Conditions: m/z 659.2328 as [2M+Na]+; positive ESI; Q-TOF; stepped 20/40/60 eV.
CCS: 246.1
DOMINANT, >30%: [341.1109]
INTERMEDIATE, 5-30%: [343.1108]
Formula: C14H20F2N2O2S
